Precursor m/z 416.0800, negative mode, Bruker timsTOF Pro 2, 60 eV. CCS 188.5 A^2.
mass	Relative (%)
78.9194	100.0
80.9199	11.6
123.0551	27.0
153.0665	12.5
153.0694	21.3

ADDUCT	[M-H]-
FORMULA	C17H22BrF2N3O2
SMILES	O=C(NC1CCN(c2ccccc2Br)C1)C1COCCN1CC(F)F
NAME	N-[1-(2-bromophenyl)pyrrolidin-3-yl]-4-(2,2-difluoroethyl)morpholine-3-carboxamide
